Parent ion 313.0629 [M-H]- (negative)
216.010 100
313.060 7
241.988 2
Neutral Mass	314.0701
Formula	C14H13F3N2OS
Fragments	216.010 C9H5F3NS-
Rdbe	8
Groups	amide; nitrile; thioether; benzene ring; trifluoromethyl
Smiles	N#Cc1ccc(SCC(=O)NCC2CC2)cc1C(F)(F)F
Name	2-{[4-cyano-3-(trifluoromethyl)phenyl]sulfanyl}-N-(cyclopropylmethyl)acetamide
Instrument	Bruker timsTOF Pro 2
Collision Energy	20 eV
Ccs	176.9
